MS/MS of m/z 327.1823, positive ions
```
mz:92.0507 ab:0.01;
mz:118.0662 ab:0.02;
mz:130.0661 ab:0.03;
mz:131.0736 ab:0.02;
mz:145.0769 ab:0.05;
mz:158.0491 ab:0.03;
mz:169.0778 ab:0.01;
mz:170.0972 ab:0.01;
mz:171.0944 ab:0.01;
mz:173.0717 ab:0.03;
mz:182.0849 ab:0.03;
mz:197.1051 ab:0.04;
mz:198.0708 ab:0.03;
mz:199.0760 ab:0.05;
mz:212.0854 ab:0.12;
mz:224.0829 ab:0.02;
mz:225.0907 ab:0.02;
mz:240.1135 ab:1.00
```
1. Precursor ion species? [M+H]+
2. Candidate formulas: C11H22N10S (+0.2 ppm), C18H22N4O2 (+2.3 ppm), C13H22F4N4O (+6.3 ppm); 33 CHNOPSFCl formulas within 10 ppm
3. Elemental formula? C18H22N4O2
4. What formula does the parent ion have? C18H23N4O2+
5. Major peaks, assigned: 240.1135 C14H14N3O+; 212.0854 C12H10N3O+
6. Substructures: urea; benzene ring; morpholine; pyrazole
7. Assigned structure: Cc1c(C2CC2)nn(-c2ccccc2)c1NC(=O)N1CCOCC1
8. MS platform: Bruker timsTOF Pro 2
9. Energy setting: 40 eV
10. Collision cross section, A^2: 181.6
